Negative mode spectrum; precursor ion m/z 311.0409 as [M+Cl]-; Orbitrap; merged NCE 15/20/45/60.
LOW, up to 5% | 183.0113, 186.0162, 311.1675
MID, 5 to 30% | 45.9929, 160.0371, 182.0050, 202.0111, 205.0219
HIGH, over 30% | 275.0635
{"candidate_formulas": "C7H10F2N8S (-0.8 ppm), C11H11F3N2O3 (-2.5 ppm), C11H14ClF5 (+3.9 ppm); 22 CHNOPSFCl formulas within 5 ppm", "formula": "C11H11F3N2O3", "fragments": "275.0635 C11H10F3N2O3-; 45.9929 NO2-", "rdbe": "6", "name": "flutamide", "smiles": "CC(C)C(=O)Nc1ccc([N+](=O)[O-])c(C(F)(F)F)c1"}
